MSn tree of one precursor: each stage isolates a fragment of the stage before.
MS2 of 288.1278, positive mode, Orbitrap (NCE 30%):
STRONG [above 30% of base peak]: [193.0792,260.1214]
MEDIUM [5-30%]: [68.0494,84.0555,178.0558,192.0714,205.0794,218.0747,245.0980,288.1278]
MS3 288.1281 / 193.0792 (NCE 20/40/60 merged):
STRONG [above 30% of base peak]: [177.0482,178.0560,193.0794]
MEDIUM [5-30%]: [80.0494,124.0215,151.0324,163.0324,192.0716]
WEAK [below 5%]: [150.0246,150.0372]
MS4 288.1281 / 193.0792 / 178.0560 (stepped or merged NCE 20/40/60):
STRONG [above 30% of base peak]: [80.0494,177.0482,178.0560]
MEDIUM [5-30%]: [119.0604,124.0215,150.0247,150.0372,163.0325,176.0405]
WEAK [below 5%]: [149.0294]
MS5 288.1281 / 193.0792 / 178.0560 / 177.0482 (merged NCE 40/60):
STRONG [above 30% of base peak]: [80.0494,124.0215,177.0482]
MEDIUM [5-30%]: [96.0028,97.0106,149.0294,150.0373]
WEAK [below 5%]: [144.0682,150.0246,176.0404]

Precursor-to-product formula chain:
C14H18N5S+, minus C4H5N3 gives C10H13N2S+, minus CH3 gives C9H10N2S+, minus H gives C9H9N2S+
Adduct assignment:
[M+H]+
Proposed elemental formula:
C14H17N5S
Give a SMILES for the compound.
CC(C)c1nc2ccc(NCc3cnnn3C)cc2s1
Name:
N-[(1-methyl-1H-1,2,3-triazol-5-yl)methyl]-2-(propan-2-yl)-1,3-benzothiazol-6-amine
